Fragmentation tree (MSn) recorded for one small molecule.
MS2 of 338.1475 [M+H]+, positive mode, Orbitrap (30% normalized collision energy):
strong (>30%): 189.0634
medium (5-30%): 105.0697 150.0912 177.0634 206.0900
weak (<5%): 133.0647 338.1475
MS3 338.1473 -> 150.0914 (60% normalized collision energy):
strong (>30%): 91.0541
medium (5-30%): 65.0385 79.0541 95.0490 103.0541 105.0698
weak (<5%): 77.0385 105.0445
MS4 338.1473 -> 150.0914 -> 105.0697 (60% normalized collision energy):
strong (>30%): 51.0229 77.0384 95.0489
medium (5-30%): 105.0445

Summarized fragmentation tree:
C17H19F3N3O+ -(C8H7F3N2)-> C9H12NO+ -(CH3NO)-> C8H9+
formula	C17H18F3N3O
smiles	Cc1cc(C(F)(F)F)nc(CCNC(=O)CCc2ccccc2)n1
